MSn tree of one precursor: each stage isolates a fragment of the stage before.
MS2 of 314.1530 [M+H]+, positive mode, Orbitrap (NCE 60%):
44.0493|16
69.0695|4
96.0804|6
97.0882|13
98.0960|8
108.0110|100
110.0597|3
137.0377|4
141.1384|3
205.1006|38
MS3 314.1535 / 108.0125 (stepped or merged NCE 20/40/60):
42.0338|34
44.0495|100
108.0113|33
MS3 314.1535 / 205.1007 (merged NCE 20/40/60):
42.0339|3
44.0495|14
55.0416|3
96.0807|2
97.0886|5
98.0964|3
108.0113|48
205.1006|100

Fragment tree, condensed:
C14H24N3O3S+, minus C6H7NO gives C8H17N2O2S+
Question: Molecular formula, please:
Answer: C14H23N3O3S
Question: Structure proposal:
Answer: Cc1cccnc1OCC1CCN(S(=O)(=O)N(C)C)CC1
